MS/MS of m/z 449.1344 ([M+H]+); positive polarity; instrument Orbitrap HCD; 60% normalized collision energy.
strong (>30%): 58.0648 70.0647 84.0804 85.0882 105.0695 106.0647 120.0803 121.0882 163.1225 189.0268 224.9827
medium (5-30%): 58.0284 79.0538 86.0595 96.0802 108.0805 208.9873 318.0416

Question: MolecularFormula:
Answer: C19H23F3N2O5S
Question: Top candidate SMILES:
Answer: CC1OC2(CC3CCC(C2)N3S(=O)(=O)c2ccc(OC(F)(F)F)cc2)CN(C)C1=O
